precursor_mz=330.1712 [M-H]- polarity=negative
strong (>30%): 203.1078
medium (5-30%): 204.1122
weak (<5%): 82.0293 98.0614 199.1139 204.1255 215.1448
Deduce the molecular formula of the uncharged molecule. C19H25NO4
Can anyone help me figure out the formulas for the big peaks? 203.1078 C13H15O2-
Anyone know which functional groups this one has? carboxylic acid, amide, benzene ring, morpholine
What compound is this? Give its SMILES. O=C(O)CC1CN(C(=O)C2CCC(c3ccccc3)CC2)CCO1
MS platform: Bruker timsTOF Pro 2
CE: 60 eV
CCS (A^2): 186.8
